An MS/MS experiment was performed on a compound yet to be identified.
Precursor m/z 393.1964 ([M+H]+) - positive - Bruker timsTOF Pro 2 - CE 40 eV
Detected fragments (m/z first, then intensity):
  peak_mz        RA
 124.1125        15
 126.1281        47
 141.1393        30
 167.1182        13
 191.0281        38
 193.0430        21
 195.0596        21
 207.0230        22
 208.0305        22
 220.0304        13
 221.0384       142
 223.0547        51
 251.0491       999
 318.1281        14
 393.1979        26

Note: [M+H]+ assumed; M = 393.1964 - 1.0073 = 392.1891 Da.
86 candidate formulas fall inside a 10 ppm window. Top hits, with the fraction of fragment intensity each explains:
C19H28N4O3S +2.3 ppm, 99%
C18H30ClFN2O4 +3.3 ppm, 100%
C17H30FN2O5P +3.8 ppm, 100%
Tie-break: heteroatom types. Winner C19H28N4O3S (+2.3 ppm, RDBE 8); runner-up C18H30ClFN2O4 needs more element kinds.
Annotated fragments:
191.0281 C9H7N2OS+, loss of C10H22N2O2
126.1281 C8H16N+, loss of C11H13N3O3S
The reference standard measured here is 4-methoxy-2-(methoxymethyl)-5-methyl-N-[2-(1-methylpiperidin-4-yl)ethyl]thieno[2,3-d]pyrimidine-6-carboxamide, C19H28N4O3S, O(C)c1nc(COC)nc2sc(C(=O)NCCC3CCN(C)CC3)c(C)c12.
